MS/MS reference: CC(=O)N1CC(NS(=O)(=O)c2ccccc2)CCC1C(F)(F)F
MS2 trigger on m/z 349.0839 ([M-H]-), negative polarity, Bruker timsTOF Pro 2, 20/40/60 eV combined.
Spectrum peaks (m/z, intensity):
#mass/charge	Rel. Int.
349.0847	100
307.0733	45
156.0124	32
237.0701	24
141.0013	9
92.0498	8
